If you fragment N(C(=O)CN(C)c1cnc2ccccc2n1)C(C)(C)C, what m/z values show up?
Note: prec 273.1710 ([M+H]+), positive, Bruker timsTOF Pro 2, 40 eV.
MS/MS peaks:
m=102.0341;h=3
m=129.0450;h=23
m=131.0607;h=62
m=145.0763;h=5
m=172.0874;h=100
